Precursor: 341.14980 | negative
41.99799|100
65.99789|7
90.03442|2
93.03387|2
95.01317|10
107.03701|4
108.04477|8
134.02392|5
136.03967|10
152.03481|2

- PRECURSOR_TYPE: [M-H]-
- Provide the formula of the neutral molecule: C19H22N2O4
- Precursor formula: C19H21N2O4-
- Any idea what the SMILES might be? CC(O)(CCc1ccccc1)CNC(=O)Nc1ccc2c(c1)OCO2
- Instrument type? Orbitrap ID-X
- CE: NCE 60%
